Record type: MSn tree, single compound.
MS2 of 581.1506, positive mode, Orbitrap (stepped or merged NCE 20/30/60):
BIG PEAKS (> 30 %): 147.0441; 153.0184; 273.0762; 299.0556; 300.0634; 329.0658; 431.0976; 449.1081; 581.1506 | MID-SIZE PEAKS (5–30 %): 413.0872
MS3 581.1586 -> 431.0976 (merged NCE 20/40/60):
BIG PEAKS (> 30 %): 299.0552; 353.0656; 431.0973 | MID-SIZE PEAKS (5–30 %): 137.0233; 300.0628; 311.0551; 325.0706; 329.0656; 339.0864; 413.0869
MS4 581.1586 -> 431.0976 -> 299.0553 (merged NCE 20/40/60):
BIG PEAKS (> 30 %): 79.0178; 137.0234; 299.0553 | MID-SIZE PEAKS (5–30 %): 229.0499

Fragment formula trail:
C26H29O15+ -(C5H10O5)-> C21H19O10+ -(C5H8O4)-> C16H11O6+
Q: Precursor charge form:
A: [M+H]+
Q: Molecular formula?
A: C26H28O15
Q: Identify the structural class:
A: Phenylpropanoids and polyketides > Flavonoids > Flavonoid glycosides
Q: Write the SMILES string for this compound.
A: O1C(CO)C(O)C(O)C(OC2OCC(O)C(O)C2O)C1c1c(O)cc(O)c2c(=O)cc(-c3ccc(O)c(O)c3)oc12
Q: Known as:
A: 2''-O-beta-D-Xylopyranosylorientin
Q: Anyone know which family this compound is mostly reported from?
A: Ranunculaceae
